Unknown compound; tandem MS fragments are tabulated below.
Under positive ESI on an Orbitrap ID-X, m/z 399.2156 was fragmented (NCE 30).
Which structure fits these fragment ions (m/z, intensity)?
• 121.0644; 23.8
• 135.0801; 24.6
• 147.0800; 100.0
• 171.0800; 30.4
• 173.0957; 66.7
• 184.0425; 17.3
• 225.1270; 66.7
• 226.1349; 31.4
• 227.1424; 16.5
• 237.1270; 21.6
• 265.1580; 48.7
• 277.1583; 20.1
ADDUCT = [M+H-H2O]+
FORMULA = C24H32O6
SMILES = CC1(C)OC2CC3C4CCC5=CC(=O)C=CC5(C)C4C(O)CC3(C)C2(C(=O)CO)O1
NAME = Desonide
